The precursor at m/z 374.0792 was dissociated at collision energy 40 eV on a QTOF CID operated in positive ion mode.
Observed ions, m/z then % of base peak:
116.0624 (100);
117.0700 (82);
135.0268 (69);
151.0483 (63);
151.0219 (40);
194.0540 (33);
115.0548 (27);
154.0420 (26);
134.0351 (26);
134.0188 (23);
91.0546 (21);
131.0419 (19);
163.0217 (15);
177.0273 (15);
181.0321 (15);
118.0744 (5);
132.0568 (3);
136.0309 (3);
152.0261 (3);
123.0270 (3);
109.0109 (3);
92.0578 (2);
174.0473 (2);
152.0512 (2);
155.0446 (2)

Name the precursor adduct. [M+H]+. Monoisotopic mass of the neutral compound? 373.0708. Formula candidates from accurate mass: C10H17F6N3OS2 (+0.5 ppm), C15H14F3N3O3S (+3.0 ppm), C10H12F5N7OS (-6.7 ppm), C10H17F2N5O4S2 (+7.8 ppm); 145 CHNOPSFCl formulas within 10 ppm. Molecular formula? C15H14F3N3O3S. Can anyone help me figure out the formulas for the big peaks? 194.0540 C6H7F3N3O+, 163.0217 C9H7OS+, 151.0483 C5H6F3N2+, 135.0268 C8H7S+, 134.0351 C6H4N3O+, 131.0419 C5H5F2N2+, 117.0700 C9H9+, 91.0546 C7H7+. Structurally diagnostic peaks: 91.0546 = benzyl/tropylium. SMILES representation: C1CS(=O)(=O)c2ccccc2C1NC(=O)c1c(C(F)(F)F)cnn1C.
